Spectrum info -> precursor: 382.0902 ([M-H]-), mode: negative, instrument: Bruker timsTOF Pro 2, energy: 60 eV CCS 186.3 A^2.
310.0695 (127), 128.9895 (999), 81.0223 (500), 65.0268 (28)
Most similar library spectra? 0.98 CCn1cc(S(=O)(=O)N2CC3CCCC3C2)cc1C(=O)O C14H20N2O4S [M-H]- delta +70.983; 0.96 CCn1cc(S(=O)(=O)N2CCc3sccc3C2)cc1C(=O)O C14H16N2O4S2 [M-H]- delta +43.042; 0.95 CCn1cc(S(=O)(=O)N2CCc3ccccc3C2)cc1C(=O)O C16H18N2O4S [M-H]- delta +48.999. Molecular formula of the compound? C16H21N3O4S2. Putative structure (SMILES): CCn1cc(S(=O)(=O)N2CCN(Cc3cccs3)CC2)cc1C(=O)O.
